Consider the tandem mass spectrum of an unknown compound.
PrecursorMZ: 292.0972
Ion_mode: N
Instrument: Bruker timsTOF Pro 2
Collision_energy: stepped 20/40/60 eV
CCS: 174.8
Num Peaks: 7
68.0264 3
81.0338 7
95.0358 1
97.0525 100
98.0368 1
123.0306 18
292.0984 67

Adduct [M-H]- -> M = 292.0972 + 1.0073 = 293.1045 Da
formula_candidates=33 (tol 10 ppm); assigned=C13H16ClN5O; error=+0.5 ppm; rdbe=8
Key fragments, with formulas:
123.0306 C4H3N4O-, loss of C9H12ClN
97.0525 C3H5N4-, loss of C10H10ClNO
Which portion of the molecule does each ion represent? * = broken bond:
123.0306 *C(=O)NCc1nnc[nH]1
97.0525 *NCc1nnc[nH]1
Answer: C13H16ClN5O, CN(C)C(C(=O)NCc1nnc[nH]1)c1ccc(Cl)cc1
